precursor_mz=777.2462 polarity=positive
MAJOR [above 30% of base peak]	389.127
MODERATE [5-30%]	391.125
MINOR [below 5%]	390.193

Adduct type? [2M+H]+. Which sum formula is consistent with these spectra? C20H21ClN2O4. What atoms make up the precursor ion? C40H43Cl2N4O8+. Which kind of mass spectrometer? Bruker timsTOF Pro 2. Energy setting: 20 eV. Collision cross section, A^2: 266.3.
